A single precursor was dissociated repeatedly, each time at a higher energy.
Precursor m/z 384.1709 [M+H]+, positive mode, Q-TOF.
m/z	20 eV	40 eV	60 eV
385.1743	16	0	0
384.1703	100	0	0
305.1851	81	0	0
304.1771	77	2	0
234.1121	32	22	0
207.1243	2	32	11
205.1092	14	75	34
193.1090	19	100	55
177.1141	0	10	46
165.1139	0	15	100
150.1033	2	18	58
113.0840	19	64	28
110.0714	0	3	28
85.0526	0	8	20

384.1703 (C16H26N5O4S+) rules the low-energy spectrum, and 165.1139 (C8H13N4+) rules the high-energy one.
Annotate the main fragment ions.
305.1851 C15H23N5O2+; 304.1771 C15H22N5O2+; 207.1243 C10H15N4O+; 205.1092 C10H13N4O+; 193.1090 C9H13N4O+; 177.1141 C9H13N4+; 165.1139 C8H13N4+; 150.1033 C8H12N3+
Q: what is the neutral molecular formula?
C16H25N5O4S
Identify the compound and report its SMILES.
C1(=O)C(N(CC(=O)N2CCCC2)S(C)(=O)=O)CCCN1c1ccnn1C
